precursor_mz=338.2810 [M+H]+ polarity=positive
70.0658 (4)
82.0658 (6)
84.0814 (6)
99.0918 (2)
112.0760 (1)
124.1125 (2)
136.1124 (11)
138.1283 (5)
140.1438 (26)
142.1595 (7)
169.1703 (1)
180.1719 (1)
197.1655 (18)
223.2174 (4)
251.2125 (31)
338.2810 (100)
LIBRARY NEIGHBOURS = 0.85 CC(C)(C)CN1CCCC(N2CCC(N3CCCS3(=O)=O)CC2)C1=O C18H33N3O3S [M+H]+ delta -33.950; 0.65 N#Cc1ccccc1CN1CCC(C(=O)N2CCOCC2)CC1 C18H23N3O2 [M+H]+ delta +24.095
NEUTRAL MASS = 337.2729
FORMULA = C19H35N3O2
SMILES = CC(C)(C)CN1CCCC(N2CCC(N3CCOCC3)CC2)C1=O
INSTRUMENT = Bruker timsTOF Pro 2
COLLISION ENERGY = stepped 20/40/60 eV
CCS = 179.6
